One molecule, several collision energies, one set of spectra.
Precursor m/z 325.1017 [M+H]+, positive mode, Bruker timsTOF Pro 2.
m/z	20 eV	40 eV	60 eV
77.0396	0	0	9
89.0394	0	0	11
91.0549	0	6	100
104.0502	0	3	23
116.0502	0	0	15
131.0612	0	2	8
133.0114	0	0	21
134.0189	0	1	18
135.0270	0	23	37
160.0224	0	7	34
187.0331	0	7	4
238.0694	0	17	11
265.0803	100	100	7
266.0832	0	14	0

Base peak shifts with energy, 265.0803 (C16H13N2S+) first, then 91.0549 (C7H7+) at the top of the ramp.
- So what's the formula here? C18H16N2O2S
- Which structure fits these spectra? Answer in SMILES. COC(C(=O)Nc1nc(-c2ccccc2)cs1)c1ccccc1
